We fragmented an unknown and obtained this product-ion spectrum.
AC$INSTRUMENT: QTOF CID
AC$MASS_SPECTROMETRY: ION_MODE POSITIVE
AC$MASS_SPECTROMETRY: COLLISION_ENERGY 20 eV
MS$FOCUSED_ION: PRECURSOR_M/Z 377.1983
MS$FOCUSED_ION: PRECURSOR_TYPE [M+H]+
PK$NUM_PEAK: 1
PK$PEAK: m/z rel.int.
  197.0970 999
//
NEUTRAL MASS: 376.1899
FORMULA: C22H24N4O2
SMILES: COc1ccccc1-c1ccc(CNC2CCN(c3cnn(C)c3)C2=O)cc1
